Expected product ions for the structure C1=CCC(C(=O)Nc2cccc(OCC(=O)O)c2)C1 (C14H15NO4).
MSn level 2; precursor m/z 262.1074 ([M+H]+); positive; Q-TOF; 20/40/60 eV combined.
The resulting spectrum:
moz=92.050 rel_int=25
moz=94.066 rel_int=11
moz=122.061 rel_int=100
moz=148.041 rel_int=45
moz=168.067 rel_int=23
moz=194.046 rel_int=15
moz=216.103 rel_int=49
moz=262.108 rel_int=44
